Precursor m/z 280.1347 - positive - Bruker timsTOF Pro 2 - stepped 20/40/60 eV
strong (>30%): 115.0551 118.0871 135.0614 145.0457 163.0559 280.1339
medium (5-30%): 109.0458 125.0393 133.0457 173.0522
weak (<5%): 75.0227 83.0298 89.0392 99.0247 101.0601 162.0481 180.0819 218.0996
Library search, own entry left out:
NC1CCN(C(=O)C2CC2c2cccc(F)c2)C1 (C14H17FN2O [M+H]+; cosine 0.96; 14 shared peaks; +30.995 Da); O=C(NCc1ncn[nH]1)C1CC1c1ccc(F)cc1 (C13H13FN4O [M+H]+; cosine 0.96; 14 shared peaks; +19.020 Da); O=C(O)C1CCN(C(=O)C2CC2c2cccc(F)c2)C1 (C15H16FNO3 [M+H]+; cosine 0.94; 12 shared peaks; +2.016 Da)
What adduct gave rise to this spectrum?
[M+H]+
Formula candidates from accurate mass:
C15H18FNO3 (+1.3 ppm), C11H17N7S (+2.9 ppm), C10H22ClN5S (-3.7 ppm), C13H18ClN5 (+8.4 ppm), C8H21N7S2 (-9.2 ppm); 17 CHNOPSFCl formulas within 10 ppm
Formula:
C15H18FNO3
What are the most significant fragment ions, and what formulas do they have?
163.0559 C10H8FO+; 145.0457 C10H6F+; 135.0614 C9H8F+; 118.0871 C5H12NO2+; 109.0458 C7H6F+
Diagnostic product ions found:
109.0458 = fluorobenzyl
Ring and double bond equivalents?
7
Structural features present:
amide, benzene ring, aryl fluoride
Structure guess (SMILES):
O=C(NCC1COCCO1)C1CC1c1cccc(F)c1
